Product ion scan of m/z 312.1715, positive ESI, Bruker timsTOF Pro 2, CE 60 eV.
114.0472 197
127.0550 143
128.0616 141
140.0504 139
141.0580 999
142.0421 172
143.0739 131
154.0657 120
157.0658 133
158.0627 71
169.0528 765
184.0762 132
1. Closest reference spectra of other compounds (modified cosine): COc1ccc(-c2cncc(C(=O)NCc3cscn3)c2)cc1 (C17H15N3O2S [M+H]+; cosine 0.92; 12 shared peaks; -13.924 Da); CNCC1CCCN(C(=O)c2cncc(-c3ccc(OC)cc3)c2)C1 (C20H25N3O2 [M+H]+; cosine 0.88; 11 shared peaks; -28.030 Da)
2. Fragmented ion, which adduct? [M+H]+
3. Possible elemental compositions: C9H23FN7O2P (+2.4 ppm), C18H21N3O2 (+2.7 ppm), C8H19F2N9O2 (+4.0 ppm), C10H26ClN7S (-5.4 ppm), C15H25N3O2S (-8.1 ppm); 25 CHNOPSFCl formulas within 10 ppm
4. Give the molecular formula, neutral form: C18H21N3O2
5. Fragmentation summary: 184.0762 C12H10NO+, 169.0528 C11H7NO+, 143.0739 C10H9N+, 141.0580 C10H7N+, 140.0504 C10H6N+
6. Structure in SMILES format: O=C(c1cncc(-c2ccc(OC)cc2)c1)N1CCC(CN)C1
7. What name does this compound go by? 1-{1-[5-(4-methoxyphenyl)pyridine-3-carbonyl]pyrrolidin-3-yl}methanamine
